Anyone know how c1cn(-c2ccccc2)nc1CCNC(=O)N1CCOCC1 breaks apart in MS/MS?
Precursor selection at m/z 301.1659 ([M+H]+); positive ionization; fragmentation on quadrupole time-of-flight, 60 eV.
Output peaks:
```text
70.029[30.3]
77.039[64.6]
91.055[100.0]
117.058[48.7]
118.066[37.2]
130.066[38.0]
144.082[35.7]
171.093[63.1]
```
CCS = 170.4
